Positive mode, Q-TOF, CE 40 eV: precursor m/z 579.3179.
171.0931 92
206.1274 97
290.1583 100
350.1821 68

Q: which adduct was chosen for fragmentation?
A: [2M+H]+
Q: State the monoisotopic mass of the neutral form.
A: 289.1539
Q: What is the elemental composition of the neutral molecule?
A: C14H19N5O2
Q: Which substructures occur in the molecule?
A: amide, pyrazole
Q: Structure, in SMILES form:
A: Cn1nccc1CC(=O)NC1CCCC1Oc1cn[nH]c1
Q: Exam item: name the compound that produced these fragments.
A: 2-(1-methyl-1H-pyrazol-5-yl)-N-[(1S,2R)-2-(1H-pyrazol-4-yloxy)cyclopentyl]acetamide
